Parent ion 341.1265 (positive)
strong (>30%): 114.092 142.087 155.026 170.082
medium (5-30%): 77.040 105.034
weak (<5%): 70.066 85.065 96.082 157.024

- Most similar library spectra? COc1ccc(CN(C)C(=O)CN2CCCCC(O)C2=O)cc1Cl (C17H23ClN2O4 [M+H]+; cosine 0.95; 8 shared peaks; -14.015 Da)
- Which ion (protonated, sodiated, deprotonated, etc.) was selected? [M+H]+
- Monoisotopic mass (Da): 340.1190
- Write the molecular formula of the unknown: C16H21ClN2O4
- What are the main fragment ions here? 170.082 C8H12NO3+; 155.026 C8H8ClO+; 142.087 C7H12NO2+
- Detected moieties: amide; lactam; alcohol; methoxy; benzene ring; aryl chloride
- Report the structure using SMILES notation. COc1ccc(CNC(=O)CN2CCCCC(O)C2=O)cc1Cl
- Instrument: Bruker timsTOF Pro 2
- Energy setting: 20/40/60 eV combined
- CCS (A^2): 181.5
